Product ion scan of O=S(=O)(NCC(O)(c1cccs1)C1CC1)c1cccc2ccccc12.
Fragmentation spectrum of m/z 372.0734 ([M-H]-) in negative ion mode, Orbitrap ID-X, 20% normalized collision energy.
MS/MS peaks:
+++ (above 30% of base peak):
288.0679
++ (5-30%):
191.0156	206.0264	372.0708
+ (below 5%):
82.9952
